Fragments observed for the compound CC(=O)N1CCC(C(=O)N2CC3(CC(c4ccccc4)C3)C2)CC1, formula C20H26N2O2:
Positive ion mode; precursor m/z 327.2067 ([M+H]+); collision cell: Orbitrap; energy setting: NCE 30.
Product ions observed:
[
84.081, 16 C5H10N+
91.054, 7 C7H7+
112.075, 100 C6H10NO+
126.091, 28 C7H12NO+
129.070, 15 C10H9+
154.086, 16 C8H12NO2+
157.101, 13 C12H13+
174.128, 19 C12H16N+
285.197, 5 C18H25N2O+
327.207, 27 C20H27N2O2+
]
